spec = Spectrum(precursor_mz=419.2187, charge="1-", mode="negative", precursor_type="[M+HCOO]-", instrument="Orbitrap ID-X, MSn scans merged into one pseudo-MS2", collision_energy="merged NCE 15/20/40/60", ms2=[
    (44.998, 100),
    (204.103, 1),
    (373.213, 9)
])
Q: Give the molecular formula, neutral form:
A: C21H30N2O4
Q: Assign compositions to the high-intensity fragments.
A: 373.213 C21H29N2O4-
Q: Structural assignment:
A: COc1ccc(C(=O)N2CCCC2C(=O)NCC2CCOC2C(C)C)cc1
